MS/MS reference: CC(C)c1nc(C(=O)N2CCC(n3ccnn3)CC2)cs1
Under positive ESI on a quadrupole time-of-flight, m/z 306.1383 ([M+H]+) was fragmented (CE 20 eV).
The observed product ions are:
m/z: 154.032; 183.059; 195.059; 237.106; 306.139
Abundance: 30; 14; 5; 100; 26
